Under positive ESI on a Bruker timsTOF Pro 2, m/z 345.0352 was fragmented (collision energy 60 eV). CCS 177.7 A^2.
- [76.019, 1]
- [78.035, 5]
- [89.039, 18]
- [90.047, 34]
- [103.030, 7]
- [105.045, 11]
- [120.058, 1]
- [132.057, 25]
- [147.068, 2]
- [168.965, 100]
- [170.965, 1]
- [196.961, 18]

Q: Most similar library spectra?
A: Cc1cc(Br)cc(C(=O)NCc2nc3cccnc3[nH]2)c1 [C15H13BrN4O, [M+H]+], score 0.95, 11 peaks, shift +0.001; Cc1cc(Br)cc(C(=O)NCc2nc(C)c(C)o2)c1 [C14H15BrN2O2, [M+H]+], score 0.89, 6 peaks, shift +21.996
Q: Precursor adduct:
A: [M+H]+
Q: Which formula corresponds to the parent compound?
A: C15H13BrN4O
Q: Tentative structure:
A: Cc1ccc(Br)cc1C(=O)NCc1nc2cccnc2[nH]1
Q: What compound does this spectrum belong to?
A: 5-bromo-N-({3H-imidazo[4,5-b]pyridin-2-yl}methyl)-2-methylbenzamide
